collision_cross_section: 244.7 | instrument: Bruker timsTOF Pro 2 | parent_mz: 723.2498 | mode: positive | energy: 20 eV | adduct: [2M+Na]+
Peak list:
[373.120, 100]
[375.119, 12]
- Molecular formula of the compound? C17H20ClFN4O
